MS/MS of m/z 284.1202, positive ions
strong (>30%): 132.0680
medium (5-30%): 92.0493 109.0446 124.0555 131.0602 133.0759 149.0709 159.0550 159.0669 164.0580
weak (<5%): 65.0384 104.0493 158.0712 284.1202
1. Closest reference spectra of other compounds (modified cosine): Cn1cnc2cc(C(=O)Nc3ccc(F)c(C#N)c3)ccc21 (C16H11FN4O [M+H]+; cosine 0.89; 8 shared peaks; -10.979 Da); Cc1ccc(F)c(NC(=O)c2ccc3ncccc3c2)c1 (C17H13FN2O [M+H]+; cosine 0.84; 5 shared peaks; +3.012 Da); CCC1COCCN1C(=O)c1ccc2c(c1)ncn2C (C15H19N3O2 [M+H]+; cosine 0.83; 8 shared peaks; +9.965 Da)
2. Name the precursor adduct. [M+H]+
3. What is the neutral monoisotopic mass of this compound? 283.1121
4. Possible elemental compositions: C13H15F2N3O2 (-1.1 ppm), C14H19FNO2P (-2.9 ppm), C16H14FN3O (+2.9 ppm), C15H19ClFNO (-3.5 ppm); 10 CHNOPSFCl formulas within 5 ppm
5. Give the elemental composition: C16H14FN3O
6. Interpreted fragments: 159.0550 C9H7N2O+; 132.0680 C8H8N2+; 131.0602 C8H7N2+
7. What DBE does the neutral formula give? 11
8. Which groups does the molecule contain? amide, benzene ring, imidazole, aryl fluoride
9. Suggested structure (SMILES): n1cn(C)c2ccc(C(=O)Nc3cc(F)ccc3C)cc12
10. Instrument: Orbitrap ID-X
11. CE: NCE 60%
